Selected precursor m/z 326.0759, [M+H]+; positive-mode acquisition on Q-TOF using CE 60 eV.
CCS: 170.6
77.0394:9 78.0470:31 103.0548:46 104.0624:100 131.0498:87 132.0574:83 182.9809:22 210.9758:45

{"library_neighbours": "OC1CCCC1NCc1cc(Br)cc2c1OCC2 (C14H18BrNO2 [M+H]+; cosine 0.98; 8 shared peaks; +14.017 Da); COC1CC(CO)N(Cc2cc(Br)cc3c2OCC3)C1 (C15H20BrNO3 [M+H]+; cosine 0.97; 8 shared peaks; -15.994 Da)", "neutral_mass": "325.0677", "formula": "C15H20BrNO2", "fragments": "132.0574 C9H8O+; 131.0498 C9H7O+; 104.0624 C8H8+", "smiles": "OC1CCC(NCc2cc(Br)cc3c2OCC3)CC1"}
